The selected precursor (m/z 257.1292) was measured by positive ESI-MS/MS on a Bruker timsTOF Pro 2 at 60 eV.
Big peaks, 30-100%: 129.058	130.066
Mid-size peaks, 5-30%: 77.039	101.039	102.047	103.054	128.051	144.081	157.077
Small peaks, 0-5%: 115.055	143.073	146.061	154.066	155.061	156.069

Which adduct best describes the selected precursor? [M+H]+
How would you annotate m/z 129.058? C9H7N+
The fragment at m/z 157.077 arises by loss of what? C5H8O2
From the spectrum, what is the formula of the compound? C15H16N2O2
Sum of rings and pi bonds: 9
Q: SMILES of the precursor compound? CC1(O)CCN(C(=O)c2ccnc3ccccc23)C1
What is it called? 3-methyl-1-(quinoline-4-carbonyl)pyrrolidin-3-ol
